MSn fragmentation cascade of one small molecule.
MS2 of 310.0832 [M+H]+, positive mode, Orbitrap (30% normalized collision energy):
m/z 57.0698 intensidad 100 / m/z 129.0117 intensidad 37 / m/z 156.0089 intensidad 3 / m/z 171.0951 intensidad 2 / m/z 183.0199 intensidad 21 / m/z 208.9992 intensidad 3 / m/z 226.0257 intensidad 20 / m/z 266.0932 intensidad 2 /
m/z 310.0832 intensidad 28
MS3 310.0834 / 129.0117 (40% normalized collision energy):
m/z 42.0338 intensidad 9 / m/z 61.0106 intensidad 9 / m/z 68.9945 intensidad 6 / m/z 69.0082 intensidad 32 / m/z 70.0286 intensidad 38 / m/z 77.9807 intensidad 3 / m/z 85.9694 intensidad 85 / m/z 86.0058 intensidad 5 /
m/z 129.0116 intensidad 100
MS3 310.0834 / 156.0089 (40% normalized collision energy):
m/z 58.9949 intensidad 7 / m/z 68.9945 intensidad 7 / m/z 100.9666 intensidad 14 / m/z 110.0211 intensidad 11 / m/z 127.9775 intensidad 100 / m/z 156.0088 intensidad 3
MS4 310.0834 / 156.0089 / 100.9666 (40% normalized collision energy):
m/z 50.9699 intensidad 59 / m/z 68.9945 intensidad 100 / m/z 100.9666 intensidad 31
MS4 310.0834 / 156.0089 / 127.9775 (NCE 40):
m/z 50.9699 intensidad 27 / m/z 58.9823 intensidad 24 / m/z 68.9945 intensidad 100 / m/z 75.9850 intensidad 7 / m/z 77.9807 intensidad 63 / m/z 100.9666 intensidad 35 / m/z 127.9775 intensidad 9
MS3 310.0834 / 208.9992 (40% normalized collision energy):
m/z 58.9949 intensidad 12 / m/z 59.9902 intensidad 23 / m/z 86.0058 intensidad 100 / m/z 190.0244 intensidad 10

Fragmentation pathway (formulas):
C11H15F3N3O2S+, minus C7H10F3NO gives C4H5N2OS+
C11H15F3N3O2S+, minus C5H11NO gives C6H4F3N2OS+
Which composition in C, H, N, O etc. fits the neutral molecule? C11H14F3N3O2S. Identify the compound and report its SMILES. CC(C)(C)C(=O)NC1(C(F)(F)F)N=C2SCCN2C1=O.
